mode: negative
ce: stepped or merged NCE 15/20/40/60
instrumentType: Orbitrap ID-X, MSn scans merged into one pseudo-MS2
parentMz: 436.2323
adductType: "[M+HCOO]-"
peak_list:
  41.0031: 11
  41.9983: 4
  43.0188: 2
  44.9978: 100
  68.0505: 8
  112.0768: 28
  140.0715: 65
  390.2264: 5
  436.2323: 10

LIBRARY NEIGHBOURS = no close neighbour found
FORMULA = C22H33NO5
FRAGMENTS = 390.2264 C22H32NO5-; 140.0715 C7H10NO2-; 112.0768 C6H10NO-; 68.0505 C4H6N-; 44.9978 CHO2-; 41.9983 CNO-; 41.0031 C2HO-
RDBE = 7
CLASS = Organoheterocyclic compounds / Naphthofurans
NP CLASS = Terpenoids / Sesquiterpenoids
SMILES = CC(=O)NC(C(=O)OC1CCC(C)(C)C2CC=C3C(=O)OCC3C12C)C(C)C
NAME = Berkedrimane A
REPORTED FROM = Penicillium solitum
